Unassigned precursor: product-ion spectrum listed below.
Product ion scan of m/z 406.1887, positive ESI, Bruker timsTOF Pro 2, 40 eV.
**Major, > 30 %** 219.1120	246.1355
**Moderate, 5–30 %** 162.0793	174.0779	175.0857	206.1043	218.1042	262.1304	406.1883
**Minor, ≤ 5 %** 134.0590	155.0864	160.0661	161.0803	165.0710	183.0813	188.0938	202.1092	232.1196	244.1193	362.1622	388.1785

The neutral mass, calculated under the [M+H]+ assumption, is 406.1887 - 1.0073 = 405.1814 Da.
Considering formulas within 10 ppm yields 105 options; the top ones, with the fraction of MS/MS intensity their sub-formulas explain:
C19H24FN5O4 +0.5 ppm, 100%
C20H28N3O4P -0.8 ppm, 100%
C21H28ClN3O3 -1.2 ppm, 100%
C22H23N5O3 +3.3 ppm, 99%
Coverage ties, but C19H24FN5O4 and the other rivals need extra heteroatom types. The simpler C22H23N5O3 is right (+3.3 ppm; RDBE 14).
MS2 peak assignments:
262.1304 C12H16N5O2+, loss of C10H8O
246.1355 C12H16N5O+, loss of C10H8O2
218.1042 C10H12N5O+, loss of C12H12O2
206.1043 C9H12N5O+, loss of C13H12O2
183.0813 C13H11O+, loss of C9H13N5O2
174.0779 C8H8N5+, loss of C14H16O3
162.0793 C7H8N5+, loss of C15H16O3
161.0803 C8H9N4+, loss of C14H15NO3
Which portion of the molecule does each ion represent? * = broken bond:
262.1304 *CC(O)Cn1cnc2c(N3CCOCC3)ncnc21
246.1355 *CC(*)Cn1cnc2c(N3CCOCC3)ncnc21
218.1042 *Cn1cnc2c(N3CCOCC3)ncnc21
206.1043 *n1cnc2c(N3CCOCC3)ncnc21
Spectrum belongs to 1-[6-(morpholin-4-yl)-9H-purin-9-yl]-3-(naphthalen-1-yloxy)propan-2-ol (C22H23N5O3); structure given as C1COCCN1c1ncnc2c1ncn2CC(O)COc1cccc2ccccc12.
